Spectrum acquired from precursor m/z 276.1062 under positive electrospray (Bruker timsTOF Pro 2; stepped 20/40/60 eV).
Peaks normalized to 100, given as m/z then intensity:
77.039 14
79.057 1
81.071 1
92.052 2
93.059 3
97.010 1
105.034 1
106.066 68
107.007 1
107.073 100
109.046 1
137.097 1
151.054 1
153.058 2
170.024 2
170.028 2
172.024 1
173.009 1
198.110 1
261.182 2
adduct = [M+H]+
formula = C15H17NO2S
fragments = 107.073 C7H9N+, 106.066 C7H8N+, 93.059 C6H7N+, 77.039 C6H5+
diagnostic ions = 77.039 = phenyl
smiles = CCc1ccc(S(=O)(=O)N(C)c2ccccc2)cc1
